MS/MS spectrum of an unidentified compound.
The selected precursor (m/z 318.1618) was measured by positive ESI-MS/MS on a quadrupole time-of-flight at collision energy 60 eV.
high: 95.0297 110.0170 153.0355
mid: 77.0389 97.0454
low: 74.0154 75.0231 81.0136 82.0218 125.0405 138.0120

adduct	[M+H]+
fragments	153.0355 C8H6FO2+, 125.0405 C7H6FO+, 97.0454 C6H6F+, 95.0297 C6H4F+, 82.0218 C5H3F+, 77.0389 C6H5+, 75.0231 C6H3+
diagnostic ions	77.0389 = phenyl
formula	C17H20FN3O2
groups	amide, methoxy, benzene ring, piperidine, pyrazole, aryl fluoride
smiles	Cc1cnn(C2CCCN(C(=O)c3ccc(OC)cc3F)C2)c1
